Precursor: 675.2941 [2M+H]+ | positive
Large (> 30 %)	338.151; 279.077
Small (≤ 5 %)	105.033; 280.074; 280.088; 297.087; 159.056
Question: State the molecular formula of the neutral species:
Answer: C19H19N3O3
Question: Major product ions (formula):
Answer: 338.151 C19H20N3O3+, 279.077 C16H11N2O3+, 105.033 C7H5O+
Question: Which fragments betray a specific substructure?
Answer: 105.033 = benzoyl
Question: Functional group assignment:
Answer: amide, benzene ring
Question: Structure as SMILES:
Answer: CCN(C)C(=O)c1cccc(OCc2nnc(-c3ccccc3)o2)c1
Question: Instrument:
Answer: Bruker timsTOF Pro 2
Question: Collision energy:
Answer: 20/40/60 eV combined
Question: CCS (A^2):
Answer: 248.2
